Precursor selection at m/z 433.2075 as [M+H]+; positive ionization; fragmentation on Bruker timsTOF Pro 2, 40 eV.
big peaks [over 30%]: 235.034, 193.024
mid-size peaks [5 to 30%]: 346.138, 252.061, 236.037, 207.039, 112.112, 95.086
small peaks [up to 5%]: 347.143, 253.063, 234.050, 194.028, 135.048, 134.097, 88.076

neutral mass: 432.1995
formula: C22H29FN4O2S
fragments: 252.061 C11H11FN3OS+, 235.034 C11H8FN2OS+, 193.024 C9H6FN2S+
smiles: O=C(CSc1ncc(-c2ccc(F)cc2)[nH]1)NCC1(N2CCOCC2)CCCCC1
